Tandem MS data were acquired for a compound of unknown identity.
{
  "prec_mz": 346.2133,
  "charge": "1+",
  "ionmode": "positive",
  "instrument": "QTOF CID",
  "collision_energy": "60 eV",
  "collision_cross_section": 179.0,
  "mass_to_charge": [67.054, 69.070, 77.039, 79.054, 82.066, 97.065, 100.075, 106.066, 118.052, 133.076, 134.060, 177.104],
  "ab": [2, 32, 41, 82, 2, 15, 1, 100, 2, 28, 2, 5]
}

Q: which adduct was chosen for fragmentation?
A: [M+H]+
Q: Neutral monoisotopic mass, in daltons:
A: 345.2052
Q: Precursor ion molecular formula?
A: C19H28N3O3+
Q: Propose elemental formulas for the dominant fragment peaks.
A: 133.076 C8H9N2+; 106.066 C7H8N+; 79.054 C6H7+; 77.039 C6H5+; 69.070 C5H9+
Q: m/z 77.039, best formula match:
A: C6H5+
Q: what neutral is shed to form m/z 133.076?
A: C11H19NO3
Q: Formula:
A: C19H27N3O3
Q: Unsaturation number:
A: 8
Q: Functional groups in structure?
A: amide, pyridine, morpholine
Q: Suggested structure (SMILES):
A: CCc1cccc(C(=O)N2CCOC(CNC(=O)C3(CC)CC3)C2)n1
